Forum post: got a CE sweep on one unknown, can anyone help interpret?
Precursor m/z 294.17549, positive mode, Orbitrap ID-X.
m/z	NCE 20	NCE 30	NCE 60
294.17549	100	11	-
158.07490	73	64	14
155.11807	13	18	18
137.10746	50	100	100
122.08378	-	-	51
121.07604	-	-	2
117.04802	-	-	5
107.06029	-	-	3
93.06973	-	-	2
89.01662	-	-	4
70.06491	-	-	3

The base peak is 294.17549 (C14H24N5S+) when the collision energy is low and 137.10746 (C8H13N2+) when it is high.
1. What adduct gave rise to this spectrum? [M+H]+
2. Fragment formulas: 158.07490 C6H12N3S+, 137.10746 C8H13N2+, 122.08378 C7H10N2+
3. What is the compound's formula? C14H23N5S
4. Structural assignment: CCCc1nsc(N(C)Cc2cc(C(C)(C)C)n[nH]2)n1
